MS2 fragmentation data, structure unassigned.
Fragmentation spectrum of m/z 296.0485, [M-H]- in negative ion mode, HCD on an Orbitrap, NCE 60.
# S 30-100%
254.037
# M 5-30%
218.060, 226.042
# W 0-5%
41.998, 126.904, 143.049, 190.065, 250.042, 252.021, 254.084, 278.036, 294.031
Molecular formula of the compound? C17H12ClNO2. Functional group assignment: ketone; benzene ring; pyridine; aryl chloride. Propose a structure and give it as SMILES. CC(=O)c1c(-c2ccccc2)c2cc(Cl)ccc2[nH]c1=O.
